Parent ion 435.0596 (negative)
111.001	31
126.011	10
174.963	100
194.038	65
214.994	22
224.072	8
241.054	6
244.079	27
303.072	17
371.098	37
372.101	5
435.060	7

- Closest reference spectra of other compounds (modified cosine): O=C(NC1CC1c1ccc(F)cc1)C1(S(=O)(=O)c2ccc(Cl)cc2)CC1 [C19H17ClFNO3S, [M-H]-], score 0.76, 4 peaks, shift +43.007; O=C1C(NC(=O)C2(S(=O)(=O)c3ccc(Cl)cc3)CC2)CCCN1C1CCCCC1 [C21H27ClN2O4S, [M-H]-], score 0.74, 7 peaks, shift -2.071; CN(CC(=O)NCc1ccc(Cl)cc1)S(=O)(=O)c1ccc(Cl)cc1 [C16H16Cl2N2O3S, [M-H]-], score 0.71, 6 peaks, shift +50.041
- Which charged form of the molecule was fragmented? [M-H]-
- Deduce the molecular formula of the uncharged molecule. C20H18ClFN2O4S
- Main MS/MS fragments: 214.994 C9H8ClO2S-; 174.963 C6H4ClO2S-; 111.001 C6H4Cl-
- Please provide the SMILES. O=C1CC(NC(=O)C2(S(=O)(=O)c3ccc(Cl)cc3)CC2)CN1c1ccccc1F
- MS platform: Bruker timsTOF Pro 2
- Energy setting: stepped 20/40/60 eV
- CCS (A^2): 194.4
